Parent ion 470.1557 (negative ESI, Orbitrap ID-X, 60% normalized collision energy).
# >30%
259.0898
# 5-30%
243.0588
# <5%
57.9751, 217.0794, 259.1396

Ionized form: [M+HCOO]-. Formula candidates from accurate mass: C16H24N7O5P (-0.4 ppm), C23H24FN3O2S (+0.4 ppm), C21H26F2NO4P (+1.8 ppm), C22H23N3O6 (-2.8 ppm), C18H24F5N3OS (+3.5 ppm); 88 CHNOPSFCl formulas within 5 ppm. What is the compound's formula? C23H24FN3O2S. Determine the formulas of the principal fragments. 243.0588 C13H11N2OS-, 217.0794 C12H13N2S-. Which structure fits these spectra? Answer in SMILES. CCc1c(C#N)c(SCCC(=O)Nc2ccc(F)cc2)nc2c1C(=O)CC(C)(C)C2.
